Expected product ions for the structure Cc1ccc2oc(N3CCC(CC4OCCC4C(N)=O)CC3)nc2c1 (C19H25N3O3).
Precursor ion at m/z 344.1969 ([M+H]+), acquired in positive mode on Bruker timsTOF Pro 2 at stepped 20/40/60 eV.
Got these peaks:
TALL: 344.198 / 161.072
MEDIUM: 327.171 / 213.103 / 259.144
SHORT: 149.072 / 91.055 / 187.088 / 79.054 / 148.065 / 77.039 / 107.050
